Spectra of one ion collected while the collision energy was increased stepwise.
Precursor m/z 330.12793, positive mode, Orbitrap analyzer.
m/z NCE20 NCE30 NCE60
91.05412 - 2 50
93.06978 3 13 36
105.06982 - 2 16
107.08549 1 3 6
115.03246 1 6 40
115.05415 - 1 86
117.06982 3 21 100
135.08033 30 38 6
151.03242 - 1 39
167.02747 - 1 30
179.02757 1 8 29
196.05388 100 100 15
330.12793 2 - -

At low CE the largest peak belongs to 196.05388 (C8H10N3OS+); by high CE, 117.06982 (C9H9+) is largest.
1. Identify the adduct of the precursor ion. [M+H]+
2. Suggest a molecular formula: C17H19N3O2S
3. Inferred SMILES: Cc1cn2c(=O)cc(CNC(CO)c3ccccc3C)nc2s1
